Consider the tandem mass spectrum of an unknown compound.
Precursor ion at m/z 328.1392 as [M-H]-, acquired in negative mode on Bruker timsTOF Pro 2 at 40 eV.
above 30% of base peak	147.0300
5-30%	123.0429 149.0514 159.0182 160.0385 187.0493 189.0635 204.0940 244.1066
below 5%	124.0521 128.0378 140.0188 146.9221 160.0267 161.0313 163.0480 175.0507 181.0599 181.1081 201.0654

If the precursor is [M-H]-, then M = 328.1392 + 1.0073 = 329.1465 Da.
Mass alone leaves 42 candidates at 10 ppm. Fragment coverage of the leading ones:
C9H24N5O6P +0.2 ppm, 91%
C14H18F3N5O +0.4 ppm, 99%
C11H27N3O4S2 +6.6 ppm, 95%
C16H19N5O3 -7.0 ppm, 92%
C12H20FN7OS +9.3 ppm, 99%
Coverage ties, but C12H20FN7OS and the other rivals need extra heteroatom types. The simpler C14H18F3N5O is right (+0.4 ppm; RDBE 7).
Interpreting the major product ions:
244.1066 C11H13F3N3-, loss of C3H4N2O
204.0940 C11H11FN3-, loss of C3H6F2N2O
187.0493 C8H6F3N2-, loss of C6H11N3O
159.0182 C6H2F3N2-, loss of C8H15N3O
149.0514 C8H6FN2-, loss of C6H11F2N3O
For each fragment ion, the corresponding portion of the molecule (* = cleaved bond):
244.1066 *C1CN(Cc2ccc(C(F)(F)F)[nH]2)CCN1C
159.0182 *N(*)Cc1ccc(C(F)(F)F)[nH]1
Matched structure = 1-methyl-2-(3-methyl-1,2,4-oxadiazol-5-yl)-4-{[5-(trifluoromethyl)-1H-pyrrol-2-yl]methyl}piperazine, C14H18F3N5O, FC(F)(F)c1ccc(CN2CCN(C)C(c3nc(C)no3)C2)[nH]1
Why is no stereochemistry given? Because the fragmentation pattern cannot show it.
